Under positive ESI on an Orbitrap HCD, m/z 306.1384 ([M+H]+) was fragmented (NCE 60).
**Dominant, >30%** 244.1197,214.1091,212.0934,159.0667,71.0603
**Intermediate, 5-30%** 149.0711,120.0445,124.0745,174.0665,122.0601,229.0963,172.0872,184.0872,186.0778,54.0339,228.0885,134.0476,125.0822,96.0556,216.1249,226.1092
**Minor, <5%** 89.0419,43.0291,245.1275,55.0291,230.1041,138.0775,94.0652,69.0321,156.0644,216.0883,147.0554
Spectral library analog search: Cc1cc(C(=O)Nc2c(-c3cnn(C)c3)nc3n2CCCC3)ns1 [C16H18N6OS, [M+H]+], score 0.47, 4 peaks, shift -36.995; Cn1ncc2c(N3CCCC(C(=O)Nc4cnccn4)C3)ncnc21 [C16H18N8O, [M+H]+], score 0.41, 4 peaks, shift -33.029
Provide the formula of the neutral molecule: C14H19N5OS
What's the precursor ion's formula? C14H20N5OS+
Annotation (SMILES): CCSC(C)c1nc(N)nc(Nc2ccccc2OC)n1
What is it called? 6-[1-(ethylsulfanyl)ethyl]-N-(2-methoxyphenyl)-1,3,5-triazine-2,4-diamine
